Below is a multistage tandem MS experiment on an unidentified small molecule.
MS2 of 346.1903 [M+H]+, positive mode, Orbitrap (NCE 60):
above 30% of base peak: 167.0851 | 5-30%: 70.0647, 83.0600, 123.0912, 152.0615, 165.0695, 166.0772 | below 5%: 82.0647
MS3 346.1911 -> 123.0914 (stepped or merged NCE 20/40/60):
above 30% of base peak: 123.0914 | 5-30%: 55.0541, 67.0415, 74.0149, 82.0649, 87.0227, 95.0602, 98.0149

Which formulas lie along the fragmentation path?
C22H24N3O+ -(C15H13NO)-> C7H11N2+
Elemental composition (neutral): C22H23N3O. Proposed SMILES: Cc1nccn1CC1CN(C(=O)C(c2ccccc2)c2ccccc2)C1.
